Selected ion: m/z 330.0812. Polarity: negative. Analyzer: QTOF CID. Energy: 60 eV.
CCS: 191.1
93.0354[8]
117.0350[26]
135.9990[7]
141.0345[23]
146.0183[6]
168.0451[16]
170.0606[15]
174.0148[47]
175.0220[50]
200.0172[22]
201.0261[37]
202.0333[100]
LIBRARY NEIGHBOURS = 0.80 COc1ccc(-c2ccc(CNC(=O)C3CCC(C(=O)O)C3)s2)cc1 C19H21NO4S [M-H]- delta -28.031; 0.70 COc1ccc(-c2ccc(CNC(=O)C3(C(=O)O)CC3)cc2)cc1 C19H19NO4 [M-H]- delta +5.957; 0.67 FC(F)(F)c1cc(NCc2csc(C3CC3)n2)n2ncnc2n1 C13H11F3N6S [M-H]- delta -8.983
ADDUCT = [M-H]-
CANDIDATE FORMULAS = C17H17NO4S (+2.0 ppm), C10H12ClF2N9 (+3.8 ppm), C13H17NO9 (-5.6 ppm); 69 CHNOPSFCl formulas within 10 ppm
FORMULA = C17H17NO4S
FRAGMENTS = 202.0333 C11H8NOS-; 201.0261 C11H7NOS-; 200.0172 C11H6NOS-; 175.0220 C10H7OS-; 174.0148 C10H6OS-
SMILES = COc1ccc(-c2ccc(CNC(=O)C3(C(=O)O)CC3)s2)cc1
